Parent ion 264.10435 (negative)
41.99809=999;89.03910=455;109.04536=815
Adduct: [M-H]-
Formula: C14H16FNO3
Diagnostic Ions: 41.99809 = cyanate
Rdbe: 7
Smiles: Cc1ccc(F)cc1C(=O)NC1CCC(C(=O)O)C1
Instrument: Orbitrap ID-X
Collision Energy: NCE 60%
